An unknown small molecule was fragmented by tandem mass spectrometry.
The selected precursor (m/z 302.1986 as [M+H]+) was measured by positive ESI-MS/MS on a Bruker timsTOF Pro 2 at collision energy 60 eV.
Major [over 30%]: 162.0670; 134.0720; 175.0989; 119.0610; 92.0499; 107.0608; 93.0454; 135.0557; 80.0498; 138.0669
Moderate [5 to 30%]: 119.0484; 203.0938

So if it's [M+H]+, the molecule itself is 302.1986 - 1.0073 = 301.1913 Da.
Accurate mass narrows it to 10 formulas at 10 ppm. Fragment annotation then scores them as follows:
C13H24FN5O2 -0.3 ppm, 34%
C14H28N3O2P -2.0 ppm, 50%
C16H23N5O +3.5 ppm, 100%
C13H27N5OS -7.7 ppm, 34%
Taking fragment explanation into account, C16H23N5O ranks highest (+3.5 ppm; RDBE 8).
What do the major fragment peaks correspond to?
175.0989 C9H11N4+, loss of C7H13NO
162.0670 C8H8N3O+, loss of C8H16N2
138.0669 C6H8N3O+, loss of C10H16N2
135.0557 C7H7N2O+, loss of C9H17N3
134.0720 C7H8N3+, loss of C9H16N2O
107.0608 C6H7N2+, loss of C10H17N3O
93.0454 C5H5N2+, loss of C11H19N3O
92.0499 C6H6N+, loss of C10H18N4O
80.0498 C5H6N+, loss of C11H18N4O
This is N-(cyclopentylmethyl)-1,3-dimethyl-5-(2-methyl-1H-imidazol-1-yl)-1H-pyrazole-4-carboxamide (C16H23N5O): Cc1nn(C)c(-n2ccnc2C)c1C(=O)NCC1CCCC1
